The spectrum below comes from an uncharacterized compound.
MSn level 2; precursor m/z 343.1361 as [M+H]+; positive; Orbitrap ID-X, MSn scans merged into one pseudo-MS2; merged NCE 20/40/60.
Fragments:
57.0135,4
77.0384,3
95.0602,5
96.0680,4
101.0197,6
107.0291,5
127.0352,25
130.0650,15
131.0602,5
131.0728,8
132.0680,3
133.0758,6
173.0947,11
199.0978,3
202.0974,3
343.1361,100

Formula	C18H16F2N4O
Name	N-[(3,5-DIFLUOROPHENYL)METHYL]-6-(3,5-DIMETHYL-1H-PYRAZOL-1-YL)PYRIDINE-3-CARBOXAMIDE
Smiles	Cc1cc(C)n(-c2ccc(C(=O)NCc3cc(F)cc(F)c3)cn2)n1
